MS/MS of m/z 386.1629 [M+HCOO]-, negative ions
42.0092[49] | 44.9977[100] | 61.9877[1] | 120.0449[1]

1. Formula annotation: C18H20FN5O
2. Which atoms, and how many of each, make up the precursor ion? C19H21FN5O3-
3. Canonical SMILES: CCCn1nnnc1NCc1ccccc1OCc1ccc(F)cc1
4. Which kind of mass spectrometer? Orbitrap ID-X
5. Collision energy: 60% (normalized)
